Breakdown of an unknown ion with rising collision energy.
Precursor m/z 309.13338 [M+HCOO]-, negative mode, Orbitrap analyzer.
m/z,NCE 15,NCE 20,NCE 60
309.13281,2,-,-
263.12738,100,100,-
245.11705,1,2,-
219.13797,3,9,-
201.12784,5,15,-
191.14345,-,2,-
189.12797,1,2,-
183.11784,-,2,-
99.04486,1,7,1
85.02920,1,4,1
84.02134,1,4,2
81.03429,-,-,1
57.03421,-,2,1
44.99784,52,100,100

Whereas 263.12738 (C15H19O4-) is the most intense fragment under gentle conditions, 44.99784 (CHO2-) prevails under harsh ones.
FORMULA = C15H20O4
CLASS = Prenol lipids / Terpene lactones
NP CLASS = Terpenoids; Sesquiterpenoids; Germacrane sesquiterpenoids
SMILES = C=C1C(=O)OC2C=C(C)CCC=C(CO)CC(O)C12
NAME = (6Z,10E)-4-hydroxy-6-(hydroxymethyl)-10-methyl-3-methylidene-3a,4,5,8,9,11a-hexahydrocyclodeca[b]furan-2-one
